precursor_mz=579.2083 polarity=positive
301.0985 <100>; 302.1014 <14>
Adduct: [2M+Na]+
Neutral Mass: 278.1089
Formula: C14H18N2O2S
Precursor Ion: C28H36N4NaO4S2+
Instrument: Bruker timsTOF Pro 2
Collision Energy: 40 eV
Ccs: 244.4
